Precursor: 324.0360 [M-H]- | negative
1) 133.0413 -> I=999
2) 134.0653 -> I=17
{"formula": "C14H10ClF2N3O2", "smiles": "NC(=O)Nc1cccc(NC(=O)c2cc(F)c(F)cc2Cl)c1", "instrument": "Bruker timsTOF Pro 2", "collision_energy": "60 eV", "ccs": "169.6"}
